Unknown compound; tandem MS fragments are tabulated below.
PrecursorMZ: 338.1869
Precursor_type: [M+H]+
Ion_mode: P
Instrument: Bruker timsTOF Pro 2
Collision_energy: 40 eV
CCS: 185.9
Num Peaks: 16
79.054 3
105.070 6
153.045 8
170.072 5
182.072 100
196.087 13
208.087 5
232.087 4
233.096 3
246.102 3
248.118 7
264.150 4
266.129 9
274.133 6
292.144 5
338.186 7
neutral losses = C2H6O (ethanol) to 292.144
formula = C20H23N3O2
smiles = CCOC1CC(O)C12CCN(c1cc(C#N)c3ccccc3n1)CC2
